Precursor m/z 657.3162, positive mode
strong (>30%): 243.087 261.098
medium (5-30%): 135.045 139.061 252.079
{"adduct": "[2M+H]+", "formula": "C17H20N4O3", "rdbe": "10", "smiles": "CC(C1CC1)n1cc(NC(=O)NCc2ccc(C(=O)O)cc2)cn1", "instrument": "Bruker timsTOF Pro 2", "collision_energy": "60 eV", "ccs": "258.9"}
